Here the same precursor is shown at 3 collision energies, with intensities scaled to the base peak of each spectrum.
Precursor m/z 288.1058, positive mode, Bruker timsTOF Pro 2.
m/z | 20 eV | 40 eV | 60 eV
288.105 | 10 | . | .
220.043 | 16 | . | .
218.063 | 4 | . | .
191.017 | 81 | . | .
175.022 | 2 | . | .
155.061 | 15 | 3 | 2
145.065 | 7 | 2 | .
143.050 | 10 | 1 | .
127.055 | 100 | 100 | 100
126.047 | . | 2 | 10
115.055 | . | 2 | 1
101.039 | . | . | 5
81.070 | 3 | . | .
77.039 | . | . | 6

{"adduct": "[M+H-H2O]+", "fragments": "220.043 C11H10NO2S+, 191.017 C10H7O2S+, 127.055 C10H7+", "formula": "C16H19NO3S", "name": "N-[(2-hydroxycyclopentyl)methyl]naphthalene-1-sulfonamide", "smiles": "O=S(=O)(NCC1CCCC1O)c1cccc2ccccc12"}
